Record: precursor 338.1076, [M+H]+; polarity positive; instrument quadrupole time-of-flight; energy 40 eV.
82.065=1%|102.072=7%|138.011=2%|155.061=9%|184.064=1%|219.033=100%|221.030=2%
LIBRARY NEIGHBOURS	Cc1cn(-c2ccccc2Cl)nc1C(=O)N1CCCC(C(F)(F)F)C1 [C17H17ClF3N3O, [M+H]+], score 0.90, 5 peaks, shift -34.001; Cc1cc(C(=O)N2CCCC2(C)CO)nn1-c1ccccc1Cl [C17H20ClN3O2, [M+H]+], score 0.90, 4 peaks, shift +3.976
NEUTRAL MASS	337.0993
CANDIDATE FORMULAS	C16H17ClFN3O2 (+2.9 ppm), C16H20ClN3OS (-3.7 ppm), C9H20FNO11 (-5.1 ppm), C11H23ClF2NO4P (-5.4 ppm), C12H15F4N5S (+5.6 ppm); 74 CHNOPSFCl formulas within 10 ppm
FORMULA	C16H17ClFN3O2
PRECURSOR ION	C16H18ClFN3O2+
RDBE	9
SMILES	Cc1cn(-c2ccccc2Cl)nc1C(=O)N1CC(F)CC1CO
